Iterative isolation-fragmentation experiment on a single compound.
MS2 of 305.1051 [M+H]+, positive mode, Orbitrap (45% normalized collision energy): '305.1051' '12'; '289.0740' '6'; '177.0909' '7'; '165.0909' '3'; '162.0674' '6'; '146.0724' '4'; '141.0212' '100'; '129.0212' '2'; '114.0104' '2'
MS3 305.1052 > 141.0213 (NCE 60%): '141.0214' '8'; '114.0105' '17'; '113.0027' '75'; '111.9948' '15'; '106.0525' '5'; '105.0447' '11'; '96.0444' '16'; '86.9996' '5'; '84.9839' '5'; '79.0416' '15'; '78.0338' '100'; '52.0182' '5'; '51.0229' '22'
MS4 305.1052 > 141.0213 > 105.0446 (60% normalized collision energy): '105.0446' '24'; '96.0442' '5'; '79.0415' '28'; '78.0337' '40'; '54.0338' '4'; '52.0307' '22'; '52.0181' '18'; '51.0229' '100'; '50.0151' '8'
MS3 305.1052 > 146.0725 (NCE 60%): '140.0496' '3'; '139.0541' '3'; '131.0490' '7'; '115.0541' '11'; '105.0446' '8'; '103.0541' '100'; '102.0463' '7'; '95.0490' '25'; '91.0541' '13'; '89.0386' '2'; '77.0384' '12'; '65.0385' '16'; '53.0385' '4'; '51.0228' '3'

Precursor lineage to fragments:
C16H18ClN2O2+ -(C10H12O2)-> C6H6ClN2+ -(ClH)-> C6H5N2+
Question: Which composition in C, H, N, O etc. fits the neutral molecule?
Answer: C16H17ClN2O2
Question: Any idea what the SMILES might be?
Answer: COc1cc2c(cc1OC)CN(c1ccncc1Cl)CC2
Question: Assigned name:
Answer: 2-(3-chloropyridin-4-yl)-6,7-dimethoxy-1,2,3,4-tetrahydroisoquinoline
